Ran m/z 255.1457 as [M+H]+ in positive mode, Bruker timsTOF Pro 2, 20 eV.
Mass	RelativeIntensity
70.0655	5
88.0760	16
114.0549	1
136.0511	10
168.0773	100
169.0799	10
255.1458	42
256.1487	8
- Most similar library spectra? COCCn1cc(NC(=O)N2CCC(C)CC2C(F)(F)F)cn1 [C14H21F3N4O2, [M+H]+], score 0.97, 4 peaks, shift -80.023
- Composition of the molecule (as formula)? C11H18N4O3
- m/z 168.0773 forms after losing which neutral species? C4H9NO
- functional_groups: alcohol, methoxy, urea, pyrazole
- Assigned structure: COCCn1cc(NC(=O)N2CC(C)(O)C2)cn1
- Which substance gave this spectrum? 3-hydroxy-N-[1-(2-methoxyethyl)-1H-pyrazol-4-yl]-3-methylazetidine-1-carboxamide
